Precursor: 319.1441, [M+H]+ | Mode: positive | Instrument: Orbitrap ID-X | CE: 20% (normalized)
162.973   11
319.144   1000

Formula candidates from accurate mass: C20H18N2O2 (0.0 ppm), C12H19F5N2O2 (+0.5 ppm), C10H24F2N4OS2 (+2.7 ppm), C13H15FN8O (+4.8 ppm); 22 CHNOPSFCl formulas within 5 ppm
Empirical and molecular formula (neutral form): C20H18N2O2
IHD? 13
